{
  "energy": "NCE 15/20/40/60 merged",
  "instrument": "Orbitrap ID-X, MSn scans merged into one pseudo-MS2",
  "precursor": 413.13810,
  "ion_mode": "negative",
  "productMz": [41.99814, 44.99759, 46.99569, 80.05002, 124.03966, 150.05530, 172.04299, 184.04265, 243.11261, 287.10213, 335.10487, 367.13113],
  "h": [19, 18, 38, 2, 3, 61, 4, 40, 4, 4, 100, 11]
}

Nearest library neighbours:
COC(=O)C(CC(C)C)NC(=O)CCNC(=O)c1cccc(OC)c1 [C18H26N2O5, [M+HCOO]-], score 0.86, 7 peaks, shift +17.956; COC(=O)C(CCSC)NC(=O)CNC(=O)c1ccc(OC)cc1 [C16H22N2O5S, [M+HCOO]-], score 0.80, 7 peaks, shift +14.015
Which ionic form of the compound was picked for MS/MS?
[M+HCOO]-
Anyone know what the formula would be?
C17H24N2O5S
Neutral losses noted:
CH2O2 (formic acid from the adduct) to 367.13113
Notable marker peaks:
41.99814 = cyanate
Which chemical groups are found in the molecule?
ester, amide, methoxy, thioether, benzene ring
Connectivity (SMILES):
COC(=O)C(CCSC)NC(=O)CCNC(=O)c1cccc(OC)c1
